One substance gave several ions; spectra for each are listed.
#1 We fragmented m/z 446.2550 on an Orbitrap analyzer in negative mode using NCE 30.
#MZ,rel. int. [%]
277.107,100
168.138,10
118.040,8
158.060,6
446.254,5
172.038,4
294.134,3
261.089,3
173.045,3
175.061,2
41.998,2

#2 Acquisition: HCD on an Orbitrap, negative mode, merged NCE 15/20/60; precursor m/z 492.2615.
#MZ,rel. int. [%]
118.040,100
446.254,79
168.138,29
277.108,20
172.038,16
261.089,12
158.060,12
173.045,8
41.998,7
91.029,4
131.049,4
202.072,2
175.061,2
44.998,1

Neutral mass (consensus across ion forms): 447.2623 from 446.2550 as [M-H]-; 447.2633 from 492.2615 as [M+HCOO]-
Which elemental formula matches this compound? C26H33N5O2. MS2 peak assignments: from the [M-H]- precursor, 294.134 C16H16N5O-, 277.107 C16H13N4O-, 118.040 C6H4N3-. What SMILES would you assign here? CC(C)C1CCC(C(=O)NC(Cc2ccccc2)C(=O)NCc2nnc3ccccn23)CC1.
